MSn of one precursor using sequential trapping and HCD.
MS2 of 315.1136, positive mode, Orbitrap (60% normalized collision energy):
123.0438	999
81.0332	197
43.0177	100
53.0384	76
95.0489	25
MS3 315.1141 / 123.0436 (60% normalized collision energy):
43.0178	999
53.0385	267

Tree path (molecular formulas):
C17H16FN2O3+, minus C10H9FN2O gives C7H7O2+
Determine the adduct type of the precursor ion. [M+H]+. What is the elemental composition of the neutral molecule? C17H15FN2O3. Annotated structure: Cc1cc(C(=O)NCc2cc(-c3ccc(F)cc3)on2)c(C)o1.
